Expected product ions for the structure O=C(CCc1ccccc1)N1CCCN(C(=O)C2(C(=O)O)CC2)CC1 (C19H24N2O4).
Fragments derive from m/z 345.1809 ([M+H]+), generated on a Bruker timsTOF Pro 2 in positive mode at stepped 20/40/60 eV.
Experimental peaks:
big peaks at m/z 101.108 [C5H13N2+] / 105.070 [C8H9+] / 195.114 [C10H15N2O2+] / 213.124 [C10H17N2O3+] / 345.182 [C19H25N2O4+].
mid-size peaks at m/z 126.092 [C7H12NO+] / 169.134 [C9H17N2O+] / 327.171 [C19H23N2O3+].
Ion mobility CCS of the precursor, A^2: 177.2
